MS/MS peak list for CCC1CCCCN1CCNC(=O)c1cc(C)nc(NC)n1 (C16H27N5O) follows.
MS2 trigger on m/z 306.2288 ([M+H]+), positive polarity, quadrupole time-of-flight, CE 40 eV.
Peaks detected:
m/e,INTENSITY,ion
193.109,999,C9H13N4O+
150.080,41,
149.083,417,C7H9N4+
140.144,70,C9H18N+
122.072,655,C6H8N3+
114.128,25,C7H16N+
95.061,142,C5H7N2+
81.045,28,C4H5N2+
Collision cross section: 180.2
